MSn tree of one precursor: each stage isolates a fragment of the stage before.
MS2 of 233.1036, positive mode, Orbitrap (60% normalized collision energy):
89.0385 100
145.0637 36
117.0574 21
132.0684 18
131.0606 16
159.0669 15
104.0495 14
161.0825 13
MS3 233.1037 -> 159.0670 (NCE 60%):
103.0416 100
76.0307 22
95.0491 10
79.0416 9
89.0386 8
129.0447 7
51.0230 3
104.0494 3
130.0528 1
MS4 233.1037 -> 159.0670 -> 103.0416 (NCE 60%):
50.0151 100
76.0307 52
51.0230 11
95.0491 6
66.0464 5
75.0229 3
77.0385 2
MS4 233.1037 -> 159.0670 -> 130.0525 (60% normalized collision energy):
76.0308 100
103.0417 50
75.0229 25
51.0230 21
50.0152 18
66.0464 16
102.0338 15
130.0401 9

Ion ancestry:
C11H13N4O2+ -(C3H6O2)-> C8H7N4+ -(HN2)-> C8H6N2+
Q: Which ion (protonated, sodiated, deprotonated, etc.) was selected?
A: [M+H]+
Q: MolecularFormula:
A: C11H12N4O2
Q: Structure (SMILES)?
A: CCOC(=O)NNc1nncc2ccccc12
Q: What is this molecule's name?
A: todralazine
